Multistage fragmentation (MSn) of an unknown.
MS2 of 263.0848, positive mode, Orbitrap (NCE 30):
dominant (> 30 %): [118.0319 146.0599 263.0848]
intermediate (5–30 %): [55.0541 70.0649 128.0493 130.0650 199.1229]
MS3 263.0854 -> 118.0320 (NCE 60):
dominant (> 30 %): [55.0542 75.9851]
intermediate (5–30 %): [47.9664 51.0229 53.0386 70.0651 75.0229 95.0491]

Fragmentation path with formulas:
C13H15N2O2S+ -(C9H7NO)-> C4H8NOS+
adduct	[M+H]+
formula	C13H14N2O2S
smiles	O=S(=O)(c1ccc2ccccc2n1)N1CCCC1
